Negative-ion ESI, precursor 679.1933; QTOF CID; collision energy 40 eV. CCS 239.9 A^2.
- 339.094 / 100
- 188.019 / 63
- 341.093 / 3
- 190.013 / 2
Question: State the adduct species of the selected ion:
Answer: [2M-H]-
Question: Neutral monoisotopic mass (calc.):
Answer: 340.1005
Question: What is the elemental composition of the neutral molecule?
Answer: C14H17FN4O3S
Question: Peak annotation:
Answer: 188.019 C7H7FNO2S-
Question: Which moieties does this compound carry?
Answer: sulfonamide, benzene ring, aryl fluoride
Question: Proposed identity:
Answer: 3-fluoro-2-methyl-N-{[5-(oxolan-3-yl)-4H-1,2,4-triazol-3-yl]methyl}benzene-1-sulfonamide
Question: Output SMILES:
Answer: Cc1c(F)cccc1S(=O)(=O)NCc1nnc(C2CCOC2)[nH]1
